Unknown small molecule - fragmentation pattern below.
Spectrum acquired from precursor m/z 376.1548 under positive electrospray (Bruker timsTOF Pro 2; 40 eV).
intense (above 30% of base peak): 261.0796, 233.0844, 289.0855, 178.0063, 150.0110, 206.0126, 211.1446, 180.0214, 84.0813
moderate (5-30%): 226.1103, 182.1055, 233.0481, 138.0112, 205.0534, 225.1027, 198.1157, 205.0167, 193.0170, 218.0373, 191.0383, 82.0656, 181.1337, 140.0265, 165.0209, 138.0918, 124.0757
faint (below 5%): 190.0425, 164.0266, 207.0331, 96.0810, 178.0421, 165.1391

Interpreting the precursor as [M+H]+ gives M = 376.1548 - 1.0073, i.e. 375.1475 Da.
Formula: C18H22ClN5O2, +3.5 ppm, RDBE 10 (one of 89 candidates at 10 ppm).
Fragment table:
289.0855 C14H14ClN4O+, loss of C4H9NO
206.0126 C9H5ClN3O+, loss of C9H18N2O
181.1337 C10H17N2O+, loss of C8H6ClN3O
138.0918 C8H12NO+, loss of C10H11ClN4O
124.0757 C7H10NO+, loss of C11H13ClN4O
84.0813 C5H10N+, loss of C13H13ClN4O2; tetrahydropyridinium (piperidine type)
82.0656 C5H8N+, loss of C13H15ClN4O2
Fragments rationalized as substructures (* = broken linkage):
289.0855 *C1CCCCN1C(=O)c1cn(-c2cccc(Cl)c2)nn1
206.0126 *C(=O)c1cn(-c2cccc(Cl)c2)nn1
138.0918 *CCCC(*)CC(=O)NCC
84.0813 *C1CCCCN1*
Identified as N(CC)C(=O)CC1CCCCN1C(=O)c1cn(-c2cccc(Cl)c2)nn1 (molecular formula C18H22ClN5O2).
